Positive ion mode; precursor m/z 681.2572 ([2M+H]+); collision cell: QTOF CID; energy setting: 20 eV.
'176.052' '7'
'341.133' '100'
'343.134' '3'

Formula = C16H21FN2O3S
Precursor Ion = C32H43F2N4O6S2+
